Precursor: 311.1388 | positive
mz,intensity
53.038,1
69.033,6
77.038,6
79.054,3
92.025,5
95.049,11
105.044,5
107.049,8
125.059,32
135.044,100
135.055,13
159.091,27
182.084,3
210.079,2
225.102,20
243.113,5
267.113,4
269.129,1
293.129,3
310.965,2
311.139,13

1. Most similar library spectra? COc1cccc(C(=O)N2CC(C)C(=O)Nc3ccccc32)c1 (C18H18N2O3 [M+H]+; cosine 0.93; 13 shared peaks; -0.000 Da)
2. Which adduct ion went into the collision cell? [M+H]+
3. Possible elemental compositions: C16H20F2N2S (0.0 ppm), C8H16F2N8O3 (+0.6 ppm), C18H18N2O3 (-0.7 ppm), C14H22F3O2P (+1.8 ppm), C11H15FN8O2 (+4.3 ppm); 21 CHNOPSFCl formulas within 5 ppm
4. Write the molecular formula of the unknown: C18H18N2O3
5. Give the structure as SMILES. COc1cccc(C(=O)N2c3ccccc3NC(=O)CC2C)c1
6. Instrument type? Orbitrap ID-X
7. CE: merged NCE 15/20/60
